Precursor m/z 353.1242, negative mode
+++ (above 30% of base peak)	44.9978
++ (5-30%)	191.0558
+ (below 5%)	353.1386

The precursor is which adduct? [M+HCOO]-. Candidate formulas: C16H20O6 (0.0 ppm), C12H16F4N4O (-0.1 ppm), C11H20F4O5 (+4.3 ppm), C17H16N4O2 (-4.3 ppm); 19 CHNOPSFCl formulas within 5 ppm. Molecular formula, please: C16H20O6. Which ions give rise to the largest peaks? 44.9978 CHO2-. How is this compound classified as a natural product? Terpenoids / Sesquiterpenoids. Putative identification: 12-Methoxyvernolepin. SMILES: C=CC12COC(=O)C(=C)C1C(O)C(C(=C)C(=O)OC)C(O)C2. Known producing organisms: Baccharoides lasiopus. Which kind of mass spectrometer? Orbitrap ID-X. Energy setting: 20% (normalized).
